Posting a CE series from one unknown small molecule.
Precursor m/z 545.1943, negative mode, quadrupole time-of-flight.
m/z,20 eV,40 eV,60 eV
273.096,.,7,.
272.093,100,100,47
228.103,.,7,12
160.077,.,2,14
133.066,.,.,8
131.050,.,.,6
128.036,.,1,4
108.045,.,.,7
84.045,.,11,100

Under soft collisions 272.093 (C15H14NO4-) leads; under hard collisions 84.045 (C4H6NO-) leads.
Adduct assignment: [2M-H]-. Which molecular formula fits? C15H15NO4. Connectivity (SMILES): Cc1c(CNC(=O)C2CC2C(=O)O)oc2ccccc12.
